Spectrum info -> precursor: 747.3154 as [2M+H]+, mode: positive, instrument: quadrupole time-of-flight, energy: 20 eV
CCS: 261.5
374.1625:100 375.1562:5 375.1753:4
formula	C21H19N5O2
precursor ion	C42H39N10O4+
fragments	374.1625 C21H20N5O2+
